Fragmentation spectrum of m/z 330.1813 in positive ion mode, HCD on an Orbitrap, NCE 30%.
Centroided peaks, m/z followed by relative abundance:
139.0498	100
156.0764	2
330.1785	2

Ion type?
[M+H]+
Formulas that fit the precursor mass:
C18H23N3O3 (+0.2 ppm), C15H27ClF3NO (+2.1 ppm), C12H29Cl2N5O (-2.7 ppm); 18 CHNOPSFCl formulas within 5 ppm
Which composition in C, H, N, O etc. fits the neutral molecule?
C18H23N3O3
Propose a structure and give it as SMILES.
COc1nn(C)cc1C(=O)NCC1(c2ccccc2)CCOCC1
